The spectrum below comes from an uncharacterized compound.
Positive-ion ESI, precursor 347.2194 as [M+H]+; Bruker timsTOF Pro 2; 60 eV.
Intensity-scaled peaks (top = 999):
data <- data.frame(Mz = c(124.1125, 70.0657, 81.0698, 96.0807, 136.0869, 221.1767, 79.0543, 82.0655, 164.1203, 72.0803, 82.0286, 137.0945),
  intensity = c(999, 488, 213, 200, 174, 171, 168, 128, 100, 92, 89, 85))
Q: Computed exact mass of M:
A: 346.2117
Q: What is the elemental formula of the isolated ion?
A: C17H27N6O2+
Q: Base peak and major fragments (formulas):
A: 124.1125 C8H14N+, 81.0698 C6H9+, 70.0657 C4H8N+
Q: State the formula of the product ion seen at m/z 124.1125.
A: C8H14N+
Q: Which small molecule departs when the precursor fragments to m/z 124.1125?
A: C9H13N5O2
Q: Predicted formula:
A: C17H26N6O2
Q: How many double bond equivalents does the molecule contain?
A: 8
Q: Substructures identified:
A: amide, tertiary amine, piperidine
Q: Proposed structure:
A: C1CC(Cn2nc(C)nc2C)CN(C(C)C(=O)Nc2cc(C)no2)C1
